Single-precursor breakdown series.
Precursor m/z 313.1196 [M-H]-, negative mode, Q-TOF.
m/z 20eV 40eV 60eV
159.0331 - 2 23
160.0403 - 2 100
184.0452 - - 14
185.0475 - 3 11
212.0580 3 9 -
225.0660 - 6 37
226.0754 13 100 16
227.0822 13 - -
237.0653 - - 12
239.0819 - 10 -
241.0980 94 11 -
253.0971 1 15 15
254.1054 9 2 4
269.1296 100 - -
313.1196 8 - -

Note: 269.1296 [C16H17N2O2-] is the top peak at low CE, replaced by 160.0403 [C9H6NO2-] once the energy is high.
Q: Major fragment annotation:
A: 269.1296 C16H17N2O2-; 253.0971 C15H13N2O2-; 241.0980 C14H13N2O2-; 239.0819 C14H11N2O2-; 227.0822 C13H11N2O2-; 226.0754 C13H10N2O2-; 225.0660 C13H9N2O2-; 160.0403 C9H6NO2-
Q: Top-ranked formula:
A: C17H18N2O4
Q: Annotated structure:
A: COc1ccc(C=Cc2ncc(C(=O)O)c(C(C)C)n2)cc1O
Q: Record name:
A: 2-[2-(3-hydroxy-4-methoxyphenyl)ethenyl]-4-(propan-2-yl)pyrimidine-5-carboxylic acid
